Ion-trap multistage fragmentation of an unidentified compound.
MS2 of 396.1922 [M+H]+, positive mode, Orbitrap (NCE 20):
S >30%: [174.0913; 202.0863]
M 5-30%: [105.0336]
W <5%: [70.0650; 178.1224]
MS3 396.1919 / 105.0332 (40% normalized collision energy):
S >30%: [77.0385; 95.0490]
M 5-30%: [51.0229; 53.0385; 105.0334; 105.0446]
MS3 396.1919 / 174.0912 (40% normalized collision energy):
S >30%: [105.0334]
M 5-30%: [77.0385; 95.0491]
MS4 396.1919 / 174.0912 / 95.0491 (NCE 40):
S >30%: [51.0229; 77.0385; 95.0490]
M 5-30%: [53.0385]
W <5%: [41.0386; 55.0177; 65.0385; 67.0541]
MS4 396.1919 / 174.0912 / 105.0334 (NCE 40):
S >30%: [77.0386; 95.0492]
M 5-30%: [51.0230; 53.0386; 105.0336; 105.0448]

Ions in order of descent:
C22H26N3O4+, minus C15H21N3O3 gives C7H5O+
C22H26N3O4+, minus C11H14N2O3 gives C11H12NO+, minus C5H5N gives C6H7O+
C22H26N3O4+, minus C11H14N2O3 gives C11H12NO+, minus C4H7N gives C7H5O+
1. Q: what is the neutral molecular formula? C22H25N3O4
2. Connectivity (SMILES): O=C(NC1CCN(C(=O)c2ccoc2)CC1)C1CCCN1C(=O)c1ccccc1
